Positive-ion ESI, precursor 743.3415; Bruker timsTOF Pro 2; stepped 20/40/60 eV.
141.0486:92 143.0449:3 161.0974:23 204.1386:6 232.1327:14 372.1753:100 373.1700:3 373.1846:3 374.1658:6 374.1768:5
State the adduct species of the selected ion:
[2M+H]+
Which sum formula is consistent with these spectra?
C20H25N3O2S
Name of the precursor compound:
2-[(4-tert-butylphenyl)formamido]-N-(4-cyclopropyl-1,3-thiazol-2-yl)propanamide
Propose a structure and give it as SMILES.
CC(C)(C)c1ccc(C(=O)NC(C)C(=O)Nc2nc(C3CC3)cs2)cc1
